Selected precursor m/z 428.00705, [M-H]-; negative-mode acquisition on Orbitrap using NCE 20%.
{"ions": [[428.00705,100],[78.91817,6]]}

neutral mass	429.0147
formula	C19H16BrN3O2S
smiles	Cc1ccc(-n2nc3c(c2NC(=O)c2ccccc2Br)C[S+]([O-])C3)cc1
